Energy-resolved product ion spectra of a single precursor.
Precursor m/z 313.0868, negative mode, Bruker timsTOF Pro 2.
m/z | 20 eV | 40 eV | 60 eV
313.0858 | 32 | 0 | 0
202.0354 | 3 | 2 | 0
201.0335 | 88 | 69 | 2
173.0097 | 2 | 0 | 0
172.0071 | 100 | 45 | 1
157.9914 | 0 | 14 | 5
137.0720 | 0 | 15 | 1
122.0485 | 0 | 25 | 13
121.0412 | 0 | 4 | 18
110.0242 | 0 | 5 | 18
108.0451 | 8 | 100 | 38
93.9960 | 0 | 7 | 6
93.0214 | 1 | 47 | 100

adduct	[M-H]-
formula	C13H18N2O5S
smiles	COc1cncc(S(=O)(=O)N(C)C2(C(=O)O)CCCC2)c1
